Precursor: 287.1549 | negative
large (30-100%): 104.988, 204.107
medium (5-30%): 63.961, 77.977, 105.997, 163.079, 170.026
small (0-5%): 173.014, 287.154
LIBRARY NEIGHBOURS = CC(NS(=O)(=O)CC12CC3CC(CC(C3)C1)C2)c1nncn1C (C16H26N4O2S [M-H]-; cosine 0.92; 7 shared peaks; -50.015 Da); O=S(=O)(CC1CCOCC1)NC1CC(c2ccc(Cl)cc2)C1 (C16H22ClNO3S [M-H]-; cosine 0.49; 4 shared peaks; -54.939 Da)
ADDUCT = [M-H]-
CANDIDATE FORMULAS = C12H24N4O2S (+0.6 ppm), C12H21F5N2 (-1.1 ppm), C17H21FN2O (-5.6 ppm), C19H25Cl (-8.0 ppm), C14H22F2N2O2 (-9.6 ppm); 15 CHNOPSFCl formulas within 10 ppm
FORMULA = C12H24N4O2S
PRECURSOR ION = C12H23N4O2S-
FRAGMENTS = 204.107 C9H18NO2S-; 163.079 C7H15O2S-; 105.997 C2H4NO2S-; 77.977 CH2O2S-; 63.961 O2S-
NAME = 2,3,3-trimethyl-N-[1-(4-methyl-4H-1,2,4-triazol-3-yl)ethyl]butane-1-sulfonamide
SMILES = CC(NS(=O)(=O)CC(C)C(C)(C)C)c1nncn1C
INSTRUMENT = Bruker timsTOF Pro 2
COLLISION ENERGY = 40 eV
CCS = 180.8
